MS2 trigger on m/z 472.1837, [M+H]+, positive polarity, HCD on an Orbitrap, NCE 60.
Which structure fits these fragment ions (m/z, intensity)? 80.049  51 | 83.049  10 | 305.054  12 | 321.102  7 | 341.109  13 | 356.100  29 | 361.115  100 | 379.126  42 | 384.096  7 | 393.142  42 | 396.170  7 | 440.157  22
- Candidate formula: C25H24F3N3O3
- SMILES: c1c(N2C(N)=C(C(=O)OC)C(c3cccnc3)C3=C2CC(C)(C)CC3=O)cccc1C(F)(F)F
